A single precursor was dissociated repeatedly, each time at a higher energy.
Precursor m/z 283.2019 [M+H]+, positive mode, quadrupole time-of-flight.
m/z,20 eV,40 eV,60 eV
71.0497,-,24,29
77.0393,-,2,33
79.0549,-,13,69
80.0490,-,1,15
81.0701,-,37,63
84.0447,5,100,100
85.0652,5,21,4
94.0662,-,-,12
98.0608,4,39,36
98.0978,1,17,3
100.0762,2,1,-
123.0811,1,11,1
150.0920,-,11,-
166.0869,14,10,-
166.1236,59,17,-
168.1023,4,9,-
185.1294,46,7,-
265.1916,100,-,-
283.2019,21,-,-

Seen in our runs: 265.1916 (C15H25N2O2+) tops the low-energy scan, 84.0447 (C4H6NO+) tops the high-energy scan.
{"fragments": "265.1916 C15H25N2O2+; 185.1294 C9H17N2O2+; 166.1236 C10H16NO+; 166.0869 C9H12NO2+; 150.0920 C9H12NO+; 123.0811 C8H11O+; 98.0978 C6H12N+; 98.0608 C5H8NO+", "formula": "C15H26N2O3", "smiles": "O=C1CCC(NCC2(O)CCCC2)C(C2CCCO2)N1", "name": "rac-(5R,6R)-5-{[(1-hydroxycyclopentyl)methyl]amino}-6-(oxolan-2-yl)piperidin-2-one"}
